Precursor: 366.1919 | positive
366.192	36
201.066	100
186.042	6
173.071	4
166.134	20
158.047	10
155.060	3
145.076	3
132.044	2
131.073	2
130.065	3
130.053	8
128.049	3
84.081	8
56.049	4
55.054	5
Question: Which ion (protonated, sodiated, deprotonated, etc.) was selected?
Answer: [M+H]+
Question: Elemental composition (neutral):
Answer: C20H23N5O2
Question: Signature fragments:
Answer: 84.081 = tetrahydropyridinium (piperidine type)
Question: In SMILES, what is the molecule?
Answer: Cc1[nH]ncc1C1CCN(C(=O)Nc2ccc3ccc(=O)n(C)c3c2)CC1
Question: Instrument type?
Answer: Orbitrap ID-X, MSn scans merged into one pseudo-MS2
Question: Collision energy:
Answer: NCE 15/20/30/40/60 merged
